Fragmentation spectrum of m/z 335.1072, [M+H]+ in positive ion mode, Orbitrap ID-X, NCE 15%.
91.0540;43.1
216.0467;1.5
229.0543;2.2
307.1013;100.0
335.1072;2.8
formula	C17H14N6S
diagnostic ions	91.0540 = benzyl/tropylium
smiles	n1c(-c2cccc(-n3cnnn3)c2)csc1NCc1ccccc1
